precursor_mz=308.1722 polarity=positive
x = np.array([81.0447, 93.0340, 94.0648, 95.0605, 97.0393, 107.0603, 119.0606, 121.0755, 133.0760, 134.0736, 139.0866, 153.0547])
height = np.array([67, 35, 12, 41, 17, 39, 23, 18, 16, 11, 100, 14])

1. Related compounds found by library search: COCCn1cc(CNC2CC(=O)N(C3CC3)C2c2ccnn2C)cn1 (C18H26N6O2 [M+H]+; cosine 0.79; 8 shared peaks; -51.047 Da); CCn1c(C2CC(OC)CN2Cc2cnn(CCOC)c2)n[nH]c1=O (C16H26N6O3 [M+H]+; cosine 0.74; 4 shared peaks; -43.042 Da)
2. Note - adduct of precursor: [M+H]+
3. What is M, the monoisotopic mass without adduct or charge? 307.1644
4. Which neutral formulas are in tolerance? C14H21N5O3 (+1.6 ppm), C11H22FN5O4 (-2.1 ppm), C9H21F4N5O2 (+5.8 ppm), C12H18FN9 (-6.5 ppm), C14H21F4N3 (-7.3 ppm); 14 CHNOPSFCl formulas within 10 ppm
5. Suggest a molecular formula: C14H21N5O3
6. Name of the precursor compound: (2R,3S)-2-[1-(2-methoxyethyl)-1H-pyrazol-4-yl]-N-[(4-methyl-1,2,5-oxadiazol-3-yl)methyl]oxolan-3-amine
7. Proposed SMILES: COCCn1cc(C2OCCC2NCc2nonc2C)cn1
8. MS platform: Bruker timsTOF Pro 2
9. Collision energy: 60 eV
10. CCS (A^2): 166.7
